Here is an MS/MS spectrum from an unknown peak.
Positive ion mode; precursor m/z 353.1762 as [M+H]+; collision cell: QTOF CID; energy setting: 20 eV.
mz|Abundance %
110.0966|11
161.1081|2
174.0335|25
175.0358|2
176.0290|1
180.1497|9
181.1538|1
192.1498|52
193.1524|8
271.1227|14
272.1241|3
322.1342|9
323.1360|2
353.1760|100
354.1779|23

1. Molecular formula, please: C15H24N6O2S
2. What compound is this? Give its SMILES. c1(S(=O)(=O)N(C)CC2CCCN(C)C2c2ccnn2C)c[nH]cn1
